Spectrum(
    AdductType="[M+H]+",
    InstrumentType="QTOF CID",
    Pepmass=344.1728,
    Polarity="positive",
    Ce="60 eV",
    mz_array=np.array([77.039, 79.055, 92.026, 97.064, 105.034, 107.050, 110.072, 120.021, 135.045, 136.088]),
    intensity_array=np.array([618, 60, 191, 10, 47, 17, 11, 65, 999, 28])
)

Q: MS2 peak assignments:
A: 135.045 C8H7O2+; 105.034 C7H5O+; 79.055 C6H7+; 77.039 C6H5+
Q: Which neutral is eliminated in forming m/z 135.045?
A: C9H15N5O
Q: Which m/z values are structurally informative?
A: 135.045 = methylenedioxybenzyl or methoxybenzoyl; 105.034 = benzoyl; 77.039 = phenyl
Q: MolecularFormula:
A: C17H21N5O3
Q: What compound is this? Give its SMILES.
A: COc1ccccc1C(=O)NCC(=O)NC1CCc2nnc(C)n2C1
Q: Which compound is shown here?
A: 2-[(2-methoxyphenyl)formamido]-N-{3-methyl-5H,6H,7H,8H-[1,2,4]triazolo[4,3-a]pyridin-6-yl}acetamide
